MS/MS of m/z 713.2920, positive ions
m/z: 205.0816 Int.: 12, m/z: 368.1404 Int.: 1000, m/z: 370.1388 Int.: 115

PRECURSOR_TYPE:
[2M+Na]+
Best-fit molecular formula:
C18H23N3O2S
Instrument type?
Bruker timsTOF Pro 2
Which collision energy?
60 eV
Collision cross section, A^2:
270.5
